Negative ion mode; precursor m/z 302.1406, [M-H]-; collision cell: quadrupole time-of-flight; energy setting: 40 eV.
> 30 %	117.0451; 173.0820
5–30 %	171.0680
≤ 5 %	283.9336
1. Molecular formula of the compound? C18H17N5
2. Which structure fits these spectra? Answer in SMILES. c1nnc(-c2cccc(NCc3cccc4cc[nH]c34)c2)n1C
